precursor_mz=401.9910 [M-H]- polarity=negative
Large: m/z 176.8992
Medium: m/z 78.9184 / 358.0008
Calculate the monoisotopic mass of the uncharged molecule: 402.9990
What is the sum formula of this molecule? C17H14BrN3O2S
Which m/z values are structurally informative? 78.9184 = bromide
What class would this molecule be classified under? Azoles / Triazoles
SMILES: c12ccccc1c(-n1c(Br)nnc1SCC(=O)O)ccc2C1CC1
Name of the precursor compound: Lesinurad
Instrument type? Orbitrap ID-X
Collision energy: 20% (normalized)
